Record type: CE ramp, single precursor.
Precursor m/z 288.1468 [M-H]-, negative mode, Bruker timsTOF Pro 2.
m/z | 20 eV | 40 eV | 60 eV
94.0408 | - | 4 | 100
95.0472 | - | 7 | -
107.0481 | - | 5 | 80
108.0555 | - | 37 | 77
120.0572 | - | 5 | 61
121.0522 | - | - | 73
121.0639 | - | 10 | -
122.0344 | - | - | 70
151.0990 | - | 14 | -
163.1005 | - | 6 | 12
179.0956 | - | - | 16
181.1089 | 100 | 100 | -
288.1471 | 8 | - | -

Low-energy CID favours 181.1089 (C8H13N4O-), whereas high-energy CID favours 94.0408 (C4H4N3-).
Question: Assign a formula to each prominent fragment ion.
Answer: 181.1089 C8H13N4O-; 179.0956 C8H11N4O-; 163.1005 C8H11N4-; 151.0990 C7H11N4-; 122.0344 C5H4N3O-; 120.0572 C6H6N3-; 108.0555 C5H6N3-; 94.0408 C4H4N3-
Question: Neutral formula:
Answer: C14H19N5O2
Question: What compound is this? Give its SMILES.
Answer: Cc1c[nH]cc1C(=O)N(C)CC1OCCC1c1ncn[nH]1
